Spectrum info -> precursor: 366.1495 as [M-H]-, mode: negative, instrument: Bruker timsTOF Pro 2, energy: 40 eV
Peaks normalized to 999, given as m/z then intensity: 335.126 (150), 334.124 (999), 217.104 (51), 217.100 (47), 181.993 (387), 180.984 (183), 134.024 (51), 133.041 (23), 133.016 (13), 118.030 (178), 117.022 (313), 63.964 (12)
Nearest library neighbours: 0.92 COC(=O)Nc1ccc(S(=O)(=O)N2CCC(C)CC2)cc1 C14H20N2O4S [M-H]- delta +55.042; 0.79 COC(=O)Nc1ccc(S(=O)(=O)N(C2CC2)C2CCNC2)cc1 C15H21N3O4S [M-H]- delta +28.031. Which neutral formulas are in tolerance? C17H25N3O4S (+0.5 ppm), C17H22F5NO2 (-0.8 ppm), C15H30NO5PS (-4.0 ppm), C14H27Cl2N5O2 (+7.1 ppm); 71 CHNOPSFCl formulas within 10 ppm. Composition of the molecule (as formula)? C17H25N3O4S. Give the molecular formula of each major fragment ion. 334.124 C16H20N3O3S-; 181.993 C7H4NO3S-; 180.984 C7H3NO3S-; 118.030 C7H4NO-; 117.022 C7H3NO-. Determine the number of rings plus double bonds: 7. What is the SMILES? COC(=O)Nc1ccc(S(=O)(=O)N2CCC3(CCNCC3)CC2)cc1.
